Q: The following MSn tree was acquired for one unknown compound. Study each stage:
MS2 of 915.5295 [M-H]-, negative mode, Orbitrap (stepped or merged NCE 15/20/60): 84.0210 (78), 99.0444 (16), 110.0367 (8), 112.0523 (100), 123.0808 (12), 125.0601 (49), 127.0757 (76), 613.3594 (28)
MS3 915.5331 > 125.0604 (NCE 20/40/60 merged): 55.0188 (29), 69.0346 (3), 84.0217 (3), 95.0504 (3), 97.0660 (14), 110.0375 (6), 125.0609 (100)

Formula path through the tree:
C47H79O17- -(C40H70O15)-> C7H9O2-
Formula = C47H80O17
Class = Organic oxygen compounds / Organooxygen compounds
Np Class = Polyketides / Polyethers / Polyether ionophores
Name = Maduramicin
Smiles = COC1CC(OC2CC(C3OC(C)(O)C(C)CC3C)OC2C2(C)CCC(C3(C)CCC4(CC(O)C(C)C(C(C)C5OC(O)(CC(=O)O)C(C)C(OC)C5OC)O4)O3)O2)OC(C)C1OC
Main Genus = Actinomadura
